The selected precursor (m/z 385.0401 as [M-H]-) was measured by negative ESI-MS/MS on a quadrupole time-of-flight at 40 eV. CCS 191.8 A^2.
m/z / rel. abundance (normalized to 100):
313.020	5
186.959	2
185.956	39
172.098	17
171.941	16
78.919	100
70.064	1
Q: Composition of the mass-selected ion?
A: C15H18BrN2O5-
Q: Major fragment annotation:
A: 313.020 C12H14BrN2O3-; 185.956 C6H5BrNO-; 172.098 C8H14NO3-; 171.941 C5H3BrNO-; 78.919 Br-
Q: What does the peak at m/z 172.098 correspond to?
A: C8H14NO3-
Q: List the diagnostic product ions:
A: 78.919 = bromide
Q: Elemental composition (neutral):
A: C15H19BrN2O5
Q: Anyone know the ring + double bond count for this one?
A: 7
Q: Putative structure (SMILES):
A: O=C(O)CCN(CC1CCCO1)C(=O)Cn1cc(Br)ccc1=O
